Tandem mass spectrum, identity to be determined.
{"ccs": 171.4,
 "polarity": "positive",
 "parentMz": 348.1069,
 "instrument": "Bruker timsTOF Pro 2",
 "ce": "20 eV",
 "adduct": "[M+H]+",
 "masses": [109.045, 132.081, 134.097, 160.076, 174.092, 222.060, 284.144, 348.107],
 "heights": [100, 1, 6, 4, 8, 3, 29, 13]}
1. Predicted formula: C18H18FNO3S
2. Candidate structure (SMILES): O=C(CS(=O)(=O)Cc1ccc(F)cc1)N1CCc2ccccc2C1
